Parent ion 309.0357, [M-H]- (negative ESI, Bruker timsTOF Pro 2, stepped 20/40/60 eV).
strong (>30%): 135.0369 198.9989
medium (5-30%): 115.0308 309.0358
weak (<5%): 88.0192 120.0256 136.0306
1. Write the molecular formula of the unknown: C13H11FN2O4S
2. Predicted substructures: carboxylic acid; nitrile; sulfonamide; benzene ring; aryl fluoride
3. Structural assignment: N#Cc1ccc(S(=O)(=O)NC2C=CC(C(=O)O)C2)cc1F
